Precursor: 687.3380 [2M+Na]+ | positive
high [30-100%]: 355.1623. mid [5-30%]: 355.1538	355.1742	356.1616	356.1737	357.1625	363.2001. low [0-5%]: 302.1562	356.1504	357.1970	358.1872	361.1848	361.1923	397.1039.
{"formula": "C18H24N2O4", "fragments": "355.1623 C18H24N2NaO4+", "rdbe": "8", "instrument": "Bruker timsTOF Pro 2", "collision_energy": "20 eV", "ccs": "250.5"}
